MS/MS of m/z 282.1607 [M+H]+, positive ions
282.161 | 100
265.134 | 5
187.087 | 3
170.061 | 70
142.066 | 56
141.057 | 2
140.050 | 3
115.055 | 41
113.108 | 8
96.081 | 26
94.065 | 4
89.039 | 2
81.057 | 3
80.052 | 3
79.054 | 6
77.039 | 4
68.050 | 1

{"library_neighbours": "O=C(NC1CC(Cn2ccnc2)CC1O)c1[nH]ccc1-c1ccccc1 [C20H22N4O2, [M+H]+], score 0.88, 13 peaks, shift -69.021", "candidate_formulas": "C14H20FN3O2 (-1.9 ppm), C17H19N3O (+2.2 ppm), C11H24ClN3O3 (+10.0 ppm); 15 CHNOPSFCl formulas within 10 ppm", "formula": "C17H19N3O", "precursor_ion": "C17H20N3O+", "fragments": "170.061 C11H8NO+; 142.066 C10H8N+; 96.081 C6H10N+", "smiles": "NC12CCC1CN(C(=O)Cc1cncc3ccccc13)C2", "instrument": "Bruker timsTOF Pro 2", "collision_energy": "20/40/60 eV combined", "ccs": "171.8"}
